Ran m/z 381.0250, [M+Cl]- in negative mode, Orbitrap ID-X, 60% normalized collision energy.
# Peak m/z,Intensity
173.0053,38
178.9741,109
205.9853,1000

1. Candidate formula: C15H14N4O2S2
2. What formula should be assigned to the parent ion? C15H14ClN4O2S2-
3. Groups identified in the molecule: urea, benzene ring, thiazole
4. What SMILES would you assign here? c1(NC(=O)NC2CCOC2C=C)nc2ccc3scnc3c2s1
